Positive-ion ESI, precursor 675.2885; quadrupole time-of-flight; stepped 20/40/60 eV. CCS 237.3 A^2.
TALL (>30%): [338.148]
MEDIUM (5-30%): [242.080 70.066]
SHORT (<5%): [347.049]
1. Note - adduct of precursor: [2M+H]+
2. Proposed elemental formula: C17H18F3N3O
3. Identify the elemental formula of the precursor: C34H37F6N6O2+
4. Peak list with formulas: 338.148 C17H19F3N3O+, 70.066 C4H8N+
5. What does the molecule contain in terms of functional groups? amide, benzene ring, pyrrolidine, pyrazole, aryl fluoride
6. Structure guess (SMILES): Cc1n[nH]c(C)c1C1CCCN1C(=O)Cc1cc(F)c(F)cc1F
